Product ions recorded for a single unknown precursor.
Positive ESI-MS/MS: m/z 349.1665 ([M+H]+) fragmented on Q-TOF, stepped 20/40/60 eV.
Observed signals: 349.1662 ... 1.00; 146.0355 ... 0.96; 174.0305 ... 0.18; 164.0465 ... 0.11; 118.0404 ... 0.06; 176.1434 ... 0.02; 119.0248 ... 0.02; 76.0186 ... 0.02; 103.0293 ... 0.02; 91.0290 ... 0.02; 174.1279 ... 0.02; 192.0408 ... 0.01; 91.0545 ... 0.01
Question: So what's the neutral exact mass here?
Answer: 348.1586
Question: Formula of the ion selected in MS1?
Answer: C20H21N4O2+
Question: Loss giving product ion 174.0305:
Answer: C12H17N
Question: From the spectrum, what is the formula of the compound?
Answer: C20H20N4O2
Question: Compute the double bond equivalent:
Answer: 13
Question: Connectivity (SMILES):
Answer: O=C(c1cc2c(=O)[nH]cnc2cn1)N1CCC(Cc2ccccc2)CC1
